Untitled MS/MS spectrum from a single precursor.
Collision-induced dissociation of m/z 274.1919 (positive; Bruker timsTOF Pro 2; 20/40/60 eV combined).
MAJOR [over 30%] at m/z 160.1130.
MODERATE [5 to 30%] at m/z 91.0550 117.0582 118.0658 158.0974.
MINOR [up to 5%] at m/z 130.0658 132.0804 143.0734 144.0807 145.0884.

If [M+H]+ is correct, the neutral compound is 274.1919 - 1.0073 = 273.1846 Da.
Against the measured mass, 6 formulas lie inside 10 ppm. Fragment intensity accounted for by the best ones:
C16H23N3O +1.9 ppm, 97%
C13H24FN3O2 -2.3 ppm, 0%
C14H28NO2P -4.2 ppm, 0%
C11H23F4N3 +6.6 ppm, 0%
C9H20FN9 +7.5 ppm, 81%
Fragment-based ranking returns C16H23N3O; error = +1.9 ppm, RDBE = 7.
Top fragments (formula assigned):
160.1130 C11H14N+, loss of C5H10N2O
158.0974 C11H12N+, loss of C5H12N2O
130.0658 C9H8N+, loss of C7H16N2O
118.0658 C8H8N+, loss of C8H16N2O
117.0582 C8H7N+, loss of C8H17N2O
91.0550 C7H7+, loss of C9H17N3O; benzyl/tropylium
Formula C16H23N3O - structure CN(Cc1ccccc1N1CCCC1)C(=O)C1(N)CC1.
